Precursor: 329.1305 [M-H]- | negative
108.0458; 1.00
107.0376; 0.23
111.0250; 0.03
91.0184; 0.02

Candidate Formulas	C18H19FN2O3 (-0.6 ppm), C20H23ClO2 (-2.7 ppm), C11H24F2N4OS2 (+5.5 ppm), C10H18N8O5 (-6.8 ppm), C13H25F2O5P (-9.1 ppm); 58 CHNOPSFCl formulas within 10 ppm
Formula	C18H19FN2O3
Precursor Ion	C18H18FN2O3-
Fragments	111.0250 C6H4FO-; 108.0458 C6H6NO-; 107.0376 C6H5NO-
Smiles	Cc1cnccc1OC1CCN(C(=O)c2c(O)cccc2F)CC1
Instrument	Bruker timsTOF Pro 2
Collision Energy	60 eV
Ccs	180.8
